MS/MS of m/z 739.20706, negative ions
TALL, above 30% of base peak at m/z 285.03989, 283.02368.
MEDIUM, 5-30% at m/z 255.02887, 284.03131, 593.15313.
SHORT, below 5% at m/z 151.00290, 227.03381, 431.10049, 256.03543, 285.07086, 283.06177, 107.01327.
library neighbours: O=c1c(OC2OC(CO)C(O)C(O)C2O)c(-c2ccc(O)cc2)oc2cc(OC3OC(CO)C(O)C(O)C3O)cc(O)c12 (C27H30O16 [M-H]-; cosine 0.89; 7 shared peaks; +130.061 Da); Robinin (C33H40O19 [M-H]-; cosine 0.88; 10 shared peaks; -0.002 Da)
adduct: [M-H]-
formula: C33H40O19
smiles: CC1OC(Oc2c(-c3ccc(O)cc3)oc3cc(OC4OC(C)C(O)C(O)C4OC4OC(CO)C(O)C(O)C4O)cc(O)c3c2=O)C(O)C(O)C1O
name: Grosvenorine
main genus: Sedum
instrument: Orbitrap ID-X
collision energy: merged NCE 20/30/60
